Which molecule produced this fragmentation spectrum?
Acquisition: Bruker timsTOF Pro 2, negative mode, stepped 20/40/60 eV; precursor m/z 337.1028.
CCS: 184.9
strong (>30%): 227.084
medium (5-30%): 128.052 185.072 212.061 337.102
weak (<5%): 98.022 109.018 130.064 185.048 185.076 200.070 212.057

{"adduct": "[M-H]-", "neutral_mass": "338.1089", "precursor_ion": "C19H17N2O2S-", "fragments": "227.084 C13H11N2O2-; 185.072 C11H9N2O-; 128.052 C9H6N-", "formula": "C19H18N2O2S", "rdbe": "12", "groups": "amide; benzene ring; pyridine; thiophene", "smiles": "CC1(CNC(=O)c2cnc3ccccc3c2)OCCc2sccc21", "name": "N-({4-methyl-4H,6H,7H-thieno[3,2-c]pyran-4-yl}methyl)quinoline-3-carboxamide"}
